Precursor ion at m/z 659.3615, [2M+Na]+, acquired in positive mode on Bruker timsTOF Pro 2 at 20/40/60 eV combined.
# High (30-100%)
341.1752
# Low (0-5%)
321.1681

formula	C17H23FN4O
fragments	341.1752 C17H23FN4NaO+
